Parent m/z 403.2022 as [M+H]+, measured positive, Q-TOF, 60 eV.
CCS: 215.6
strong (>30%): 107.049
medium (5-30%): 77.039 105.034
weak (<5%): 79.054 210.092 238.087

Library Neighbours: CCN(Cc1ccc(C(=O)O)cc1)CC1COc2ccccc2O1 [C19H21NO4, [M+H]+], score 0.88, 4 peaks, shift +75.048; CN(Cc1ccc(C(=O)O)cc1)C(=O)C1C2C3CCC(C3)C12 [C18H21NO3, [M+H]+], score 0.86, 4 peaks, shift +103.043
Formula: C25H26N2O3
Fragments: 107.049 C7H7O+; 105.034 C7H5O+; 77.039 C6H5+
Groups: amide, benzene ring
Smiles: Cc1ccc(C(=O)NCc2ccc(OC(C)C)cc2)cc1NC(=O)c1ccccc1
